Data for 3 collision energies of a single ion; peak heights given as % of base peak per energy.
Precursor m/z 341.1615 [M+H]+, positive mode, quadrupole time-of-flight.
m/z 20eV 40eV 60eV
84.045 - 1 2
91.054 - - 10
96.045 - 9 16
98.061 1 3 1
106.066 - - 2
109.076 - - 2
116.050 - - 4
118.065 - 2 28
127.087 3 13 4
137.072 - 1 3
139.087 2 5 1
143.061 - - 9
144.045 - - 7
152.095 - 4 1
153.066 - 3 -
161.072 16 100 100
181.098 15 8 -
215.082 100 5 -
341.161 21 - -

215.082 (C12H11N2O2+) rules the low-energy spectrum, and 161.072 (C9H9N2O+) rules the high-energy one.
FRAGMENTS: 215.082 C12H11N2O2+, 181.098 C9H13N2O2+, 161.072 C9H9N2O+, 127.087 C6H11N2O+, 96.045 C5H6NO+
FORMULA: C18H20N4O3
SMILES: Cc1cc(CN(C)C(=O)CCn2cnc3c(C)cccc3c2=O)no1
